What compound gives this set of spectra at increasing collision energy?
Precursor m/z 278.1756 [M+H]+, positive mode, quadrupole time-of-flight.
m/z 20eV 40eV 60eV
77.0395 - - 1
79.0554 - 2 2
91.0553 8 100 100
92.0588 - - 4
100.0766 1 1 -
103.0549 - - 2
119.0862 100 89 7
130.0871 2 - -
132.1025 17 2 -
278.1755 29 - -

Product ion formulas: 132.1025 C6H14NO2+; 119.0862 C9H11+
Neutral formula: C16H23NO3
Candidate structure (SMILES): COC1CN(C(=O)C(C)(C)c2ccccc2)CC1OC
Name: 1-[(3R,4S)-3,4-dimethoxypyrrolidin-1-yl]-2-methyl-2-phenylpropan-1-one
